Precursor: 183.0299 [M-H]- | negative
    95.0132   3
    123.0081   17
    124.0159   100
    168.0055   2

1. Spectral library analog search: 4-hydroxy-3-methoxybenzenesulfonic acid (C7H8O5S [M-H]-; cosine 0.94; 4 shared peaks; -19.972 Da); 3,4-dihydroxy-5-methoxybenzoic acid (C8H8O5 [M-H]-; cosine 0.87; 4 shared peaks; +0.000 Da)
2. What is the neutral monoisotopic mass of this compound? 184.0372
3. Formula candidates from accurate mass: C8H8O5 (0.0 ppm), C6H10F2O2S (+1.2 ppm), C9H12S2 (-4.7 ppm)
4. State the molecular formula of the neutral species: C8H8O5
5. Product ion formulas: 123.0081 C6H3O3-, 95.0132 C5H3O2-
6. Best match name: 2,3-Dihydroxy-4-methoxybenzoic acid
7. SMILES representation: COc1ccc(C(=O)O)c(O)c1O
8. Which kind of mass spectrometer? Orbitrap ID-X
9. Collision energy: NCE 60%
